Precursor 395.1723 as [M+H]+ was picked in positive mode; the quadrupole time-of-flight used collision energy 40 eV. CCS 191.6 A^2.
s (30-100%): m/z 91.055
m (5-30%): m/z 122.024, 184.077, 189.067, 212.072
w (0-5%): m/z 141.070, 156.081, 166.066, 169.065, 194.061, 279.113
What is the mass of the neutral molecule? 394.1641
Write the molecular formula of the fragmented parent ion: C21H23N4O4+
Interpreted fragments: 212.072 C13H10NO2+; 189.067 C10H9N2O2+; 184.077 C12H10NO+; 122.024 C6H4NO2+; 91.055 C7H7+
Fragment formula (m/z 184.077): C12H10NO+
Lost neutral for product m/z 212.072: C8H13N3O2
Are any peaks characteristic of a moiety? 91.055 = benzyl/tropylium
What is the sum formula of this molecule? C21H22N4O4
How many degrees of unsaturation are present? 13
What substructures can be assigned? amide, alcohol, benzene ring, pyridine, pyrrolidine
Structure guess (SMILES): CCc1nnc(C2CC(O)CN2C(=O)c2ccnc(OCc3ccccc3)c2)o1
